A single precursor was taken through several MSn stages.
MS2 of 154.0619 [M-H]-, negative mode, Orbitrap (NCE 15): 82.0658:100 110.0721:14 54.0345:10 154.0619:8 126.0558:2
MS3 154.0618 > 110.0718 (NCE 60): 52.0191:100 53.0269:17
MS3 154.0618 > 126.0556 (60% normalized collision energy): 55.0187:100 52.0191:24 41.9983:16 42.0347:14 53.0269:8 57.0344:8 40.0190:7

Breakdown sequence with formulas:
C6H8N3O2- -(CO2)-> C5H8N3-
C6H8N3O2- -(N2)-> C6H8NO2-
- what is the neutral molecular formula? C6H9N3O2
- Tentative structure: CCn1nnc(C)c1C(=O)O
